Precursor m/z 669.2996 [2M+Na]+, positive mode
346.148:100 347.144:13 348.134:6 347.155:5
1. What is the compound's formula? C17H25NO3S
2. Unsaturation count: 6
3. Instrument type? Bruker timsTOF Pro 2
4. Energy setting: 20 eV
5. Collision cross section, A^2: 262.8
